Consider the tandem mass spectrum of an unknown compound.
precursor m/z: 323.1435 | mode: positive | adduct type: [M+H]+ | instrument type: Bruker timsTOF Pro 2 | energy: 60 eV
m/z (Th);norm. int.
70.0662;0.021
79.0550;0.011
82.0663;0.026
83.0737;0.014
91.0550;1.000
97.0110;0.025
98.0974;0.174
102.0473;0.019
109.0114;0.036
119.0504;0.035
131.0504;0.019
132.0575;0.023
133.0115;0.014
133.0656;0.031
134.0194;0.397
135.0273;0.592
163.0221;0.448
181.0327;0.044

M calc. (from [M+H]+): 323.1435 - 1.0073 = 322.1362 Da
10 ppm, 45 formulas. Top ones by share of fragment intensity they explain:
C16H22N2O3S +3.4 ppm, 97%
C10H23N6O2PS +6.6 ppm, 83%
C13H18N6O4 -8.5 ppm, 93%
Alternative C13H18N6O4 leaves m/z 181.0327 unexplained; C16H22N2O3S annotates it as C9H9O2S+.
Fragment-based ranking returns C16H22N2O3S; error = +3.4 ppm, RDBE = 7.
Given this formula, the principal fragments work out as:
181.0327 C9H9O2S+, loss of C7H14N2O
163.0221 C9H7OS+, loss of C7H16N2O2
135.0273 C8H7S+, loss of C8H16N2O3
134.0194 C8H6S+, loss of C8H17N2O3
109.0114 C6H5S+, loss of C10H18N2O3
98.0974 C6H12N+, loss of C10H11NO3S
91.0550 C7H7+, loss of C9H16N2O3S; benzyl/tropylium
Candidate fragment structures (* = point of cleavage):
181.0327 *Cc1ccc2c(c1)CCS2(=O)=O
98.0974 *C1CCCNC1C
Confirmed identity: N-[(1,1-dioxo-2,3-dihydro-1lambda6-benzothiophen-5-yl)methyl]-2-methylpiperidine-3-carboxamide, C16H22N2O3S, CC1NCCCC1C(=O)NCc1ccc2c(c1)CCS2(=O)=O
